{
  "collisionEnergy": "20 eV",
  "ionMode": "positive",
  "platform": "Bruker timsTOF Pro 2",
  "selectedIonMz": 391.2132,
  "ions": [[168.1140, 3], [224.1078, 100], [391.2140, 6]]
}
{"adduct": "[M+H]+", "neutral_mass": "390.2056", "candidate_formulas": "C23H26N4O2 (+0.9 ppm), C21H31N2O3P (-3.3 ppm), C17H28F2N4O4 (-5.0 ppm), C21H36Cl2O2 (-8.5 ppm); 76 CHNOPSFCl formulas within 10 ppm", "formula": "C23H26N4O2", "precursor_ion": "C23H27N4O2+", "fragments": "224.1078 C15H14NO+", "rdbe": "13", "smiles": "c1(C(=O)N2CCOC(Cn3cccn3)C2)ccccc1Nc1cccc(C)c1C", "name": "2,3-dimethyl-N-(2-{2-[(1H-pyrazol-1-yl)methyl]morpholine-4-carbonyl}phenyl)aniline"}
